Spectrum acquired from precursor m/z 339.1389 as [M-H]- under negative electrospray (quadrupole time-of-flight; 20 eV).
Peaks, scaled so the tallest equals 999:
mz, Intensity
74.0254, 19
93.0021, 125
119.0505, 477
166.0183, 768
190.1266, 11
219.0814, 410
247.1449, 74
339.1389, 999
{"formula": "C16H24N2O4S", "smiles": "CCS(=O)(=O)NCC(=O)N1CC(c2ccccc2)OCC1(C)C"}
